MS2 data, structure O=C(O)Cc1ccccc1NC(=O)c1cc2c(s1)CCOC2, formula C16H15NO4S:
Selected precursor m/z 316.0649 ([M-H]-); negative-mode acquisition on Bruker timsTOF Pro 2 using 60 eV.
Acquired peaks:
strong (>30%): 109.012 [C6H5S-]
medium (5-30%): 139.022 [C7H7OS-]
